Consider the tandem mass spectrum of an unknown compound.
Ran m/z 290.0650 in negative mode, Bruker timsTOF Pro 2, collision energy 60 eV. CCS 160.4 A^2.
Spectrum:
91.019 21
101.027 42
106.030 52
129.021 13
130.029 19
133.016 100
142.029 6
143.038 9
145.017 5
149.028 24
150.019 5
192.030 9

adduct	[M-H]-
precursor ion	C12H11F3NO4-
fragments	192.030 C9H6NO4-, 143.038 C9H5NO-, 142.029 C9H4NO-, 130.029 C8H4NO-, 101.027 C7H3N-
formula	C12H12F3NO4
smiles	COC(=O)c1ccc(NC(C)=O)c(OCC(F)(F)F)c1
name	methyl 4-acetamido-3-(2,2,2-trifluoroethoxy)benzoate
